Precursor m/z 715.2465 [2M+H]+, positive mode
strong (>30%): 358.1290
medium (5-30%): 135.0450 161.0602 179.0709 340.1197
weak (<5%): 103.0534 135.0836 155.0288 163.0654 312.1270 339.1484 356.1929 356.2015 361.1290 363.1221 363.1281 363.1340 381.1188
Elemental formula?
C19H19NO6
Note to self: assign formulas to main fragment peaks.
358.1290 C19H20NO6+, 340.1197 C19H18NO5+, 135.0450 C8H7O2+
Which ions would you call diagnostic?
135.0450 = methylenedioxybenzyl or methoxybenzoyl
Top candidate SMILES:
COc1cc(C(=O)O)ccc1CCNC(=O)C1COc2ccccc2O1
Instrument:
Bruker timsTOF Pro 2
CE:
20/40/60 eV combined
Collision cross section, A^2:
244.7
